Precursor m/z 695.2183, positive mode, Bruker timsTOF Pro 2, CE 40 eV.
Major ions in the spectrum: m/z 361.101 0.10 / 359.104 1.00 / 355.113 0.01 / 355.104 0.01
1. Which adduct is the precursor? [2M+Na]+
2. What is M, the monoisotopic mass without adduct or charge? 336.1144
3. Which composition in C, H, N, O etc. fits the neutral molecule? C16H20N2O4S
